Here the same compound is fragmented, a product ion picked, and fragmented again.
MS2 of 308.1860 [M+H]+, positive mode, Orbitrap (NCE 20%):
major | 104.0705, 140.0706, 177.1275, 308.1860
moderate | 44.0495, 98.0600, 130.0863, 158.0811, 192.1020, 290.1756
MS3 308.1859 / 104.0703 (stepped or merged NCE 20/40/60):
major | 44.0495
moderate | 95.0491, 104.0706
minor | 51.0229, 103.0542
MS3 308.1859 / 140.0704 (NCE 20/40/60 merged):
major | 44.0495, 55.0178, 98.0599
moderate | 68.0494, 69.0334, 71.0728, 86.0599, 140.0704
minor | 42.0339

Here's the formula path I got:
C17H26NO4+, minus C13H16O2 gives C4H10NO2+
C17H26NO4+, minus C10H16O2 gives C7H10NO2+
What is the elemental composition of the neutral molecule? C17H25NO4. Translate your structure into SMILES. CC(Oc1cccc(C(C)(C)C)c1)C(=O)N(C)CCC(=O)O.
